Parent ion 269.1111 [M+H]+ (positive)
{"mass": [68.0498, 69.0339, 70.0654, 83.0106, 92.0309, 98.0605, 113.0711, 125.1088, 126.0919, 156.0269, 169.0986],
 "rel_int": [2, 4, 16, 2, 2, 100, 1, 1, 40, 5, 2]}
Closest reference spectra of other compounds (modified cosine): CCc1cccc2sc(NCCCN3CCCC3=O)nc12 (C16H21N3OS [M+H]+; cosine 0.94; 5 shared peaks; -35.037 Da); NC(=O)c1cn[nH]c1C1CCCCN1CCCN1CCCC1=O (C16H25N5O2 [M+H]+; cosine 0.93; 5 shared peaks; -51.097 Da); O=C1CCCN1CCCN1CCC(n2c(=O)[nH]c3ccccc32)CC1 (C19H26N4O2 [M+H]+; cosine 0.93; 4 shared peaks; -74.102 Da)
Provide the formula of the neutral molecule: C10H15F3N2O3
Fragment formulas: 156.0269 C4H5F3NO2+; 126.0919 C7H12NO+; 98.0605 C5H8NO+; 70.0654 C4H8N+; 69.0339 C4H5O+
Which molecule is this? 2,2,2-trifluoroethyl N-[3-(2-oxopyrrolidin-1-yl)propyl]carbamate
Give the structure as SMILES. O=C(NCCCN1CCCC1=O)OCC(F)(F)F
Instrument: Bruker timsTOF Pro 2
Which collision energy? 40 eV
Collision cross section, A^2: 153.6
